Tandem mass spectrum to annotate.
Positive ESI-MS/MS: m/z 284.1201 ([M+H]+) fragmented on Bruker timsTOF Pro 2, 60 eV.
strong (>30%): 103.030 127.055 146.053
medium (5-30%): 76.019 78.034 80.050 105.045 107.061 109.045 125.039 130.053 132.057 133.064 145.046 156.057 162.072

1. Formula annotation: C16H14FN3O
2. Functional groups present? alcohol; nitrile; benzene ring; pyridine; pyrrolidine; aryl fluoride
3. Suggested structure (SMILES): N#Cc1cccnc1N1CC(O)CC1c1ccc(F)cc1
